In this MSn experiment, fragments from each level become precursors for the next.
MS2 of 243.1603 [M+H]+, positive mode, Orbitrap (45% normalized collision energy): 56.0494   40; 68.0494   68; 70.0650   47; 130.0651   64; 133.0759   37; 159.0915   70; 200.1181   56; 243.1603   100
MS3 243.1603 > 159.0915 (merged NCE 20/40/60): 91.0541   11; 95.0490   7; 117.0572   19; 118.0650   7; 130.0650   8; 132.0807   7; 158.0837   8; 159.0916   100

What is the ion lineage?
C14H19N4+ -(C4H8N2)-> C10H11N2+
formula: C14H18N4
smiles: Cc1cc(N2CCNCC2)n(-c2ccccc2)n1
